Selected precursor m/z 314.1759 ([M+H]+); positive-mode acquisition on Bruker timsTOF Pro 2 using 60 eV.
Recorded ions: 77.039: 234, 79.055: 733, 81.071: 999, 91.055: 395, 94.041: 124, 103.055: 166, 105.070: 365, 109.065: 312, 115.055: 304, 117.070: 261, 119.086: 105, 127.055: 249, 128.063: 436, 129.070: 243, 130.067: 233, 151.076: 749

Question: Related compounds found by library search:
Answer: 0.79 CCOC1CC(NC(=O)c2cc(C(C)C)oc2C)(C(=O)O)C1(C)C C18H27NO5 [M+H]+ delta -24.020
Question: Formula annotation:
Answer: C19H23NO3
Question: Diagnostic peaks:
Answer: 91.055 = benzyl/tropylium; 77.039 = phenyl
Question: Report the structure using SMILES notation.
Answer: Cc1oc(C(C)C)cc1C(=O)N1CCc2ccccc2C1CO
Question: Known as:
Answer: {2-[2-methyl-5-(propan-2-yl)furan-3-carbonyl]-1,2,3,4-tetrahydroisoquinolin-1-yl}methanol
